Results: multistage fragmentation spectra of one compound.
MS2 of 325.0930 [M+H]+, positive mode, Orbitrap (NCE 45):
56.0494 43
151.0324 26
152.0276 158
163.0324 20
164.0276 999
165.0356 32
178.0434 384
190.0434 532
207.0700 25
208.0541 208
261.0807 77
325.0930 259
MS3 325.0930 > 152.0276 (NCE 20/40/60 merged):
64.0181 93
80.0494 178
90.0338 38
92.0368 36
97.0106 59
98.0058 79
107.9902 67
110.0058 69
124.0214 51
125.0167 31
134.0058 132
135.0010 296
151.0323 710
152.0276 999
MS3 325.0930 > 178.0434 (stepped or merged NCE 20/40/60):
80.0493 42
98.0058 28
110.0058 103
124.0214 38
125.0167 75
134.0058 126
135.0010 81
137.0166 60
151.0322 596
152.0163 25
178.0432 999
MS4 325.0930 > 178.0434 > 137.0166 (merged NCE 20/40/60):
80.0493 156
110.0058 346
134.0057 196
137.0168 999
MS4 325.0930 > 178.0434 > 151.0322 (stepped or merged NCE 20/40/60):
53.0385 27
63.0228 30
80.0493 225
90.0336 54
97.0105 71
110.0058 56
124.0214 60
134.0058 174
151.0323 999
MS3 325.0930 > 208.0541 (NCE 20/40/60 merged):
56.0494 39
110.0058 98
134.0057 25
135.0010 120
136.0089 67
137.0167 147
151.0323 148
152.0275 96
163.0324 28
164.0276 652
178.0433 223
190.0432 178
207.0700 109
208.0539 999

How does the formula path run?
C14H15F2N4OS+ -(C8H9F2NO)-> C6H6N3S+
C14H15F2N4OS+ -(C6H7F2NO)-> C8H8N3S+ -(C2H3N)-> C6H5N2S+
C14H15F2N4OS+ -(C6H7F2NO)-> C8H8N3S+ -(CHN)-> C7H7N2S+
- Which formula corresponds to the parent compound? C14H14F2N4OS
- Assigned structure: O=C(NC1CN(c2ncnc3ccsc23)C1)C1CC(F)(F)C1
